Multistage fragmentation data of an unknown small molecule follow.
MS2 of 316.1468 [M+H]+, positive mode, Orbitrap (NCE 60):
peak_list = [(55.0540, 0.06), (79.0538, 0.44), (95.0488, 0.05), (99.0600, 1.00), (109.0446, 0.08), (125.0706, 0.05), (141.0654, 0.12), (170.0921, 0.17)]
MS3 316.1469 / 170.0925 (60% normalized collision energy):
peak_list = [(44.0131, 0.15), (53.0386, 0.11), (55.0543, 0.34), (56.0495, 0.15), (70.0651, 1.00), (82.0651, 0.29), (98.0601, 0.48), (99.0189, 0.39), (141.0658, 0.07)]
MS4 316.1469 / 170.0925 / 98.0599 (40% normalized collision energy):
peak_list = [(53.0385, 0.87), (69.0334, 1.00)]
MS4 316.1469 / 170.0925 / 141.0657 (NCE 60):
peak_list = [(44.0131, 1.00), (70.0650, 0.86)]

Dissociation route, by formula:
C14H20F2N3O3+, minus C7H8F2O gives C7H12N3O2+, minus C2H4N2O gives C5H8NO+
C14H20F2N3O3+, minus C7H8F2O gives C7H12N3O2+, minus CH3N gives C6H9N2O2+
FORMULA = C14H19F2N3O3
SMILES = O=C1NC(=O)C2(CCCN(C(=O)C3CCC(F)(F)CC3)C2)N1
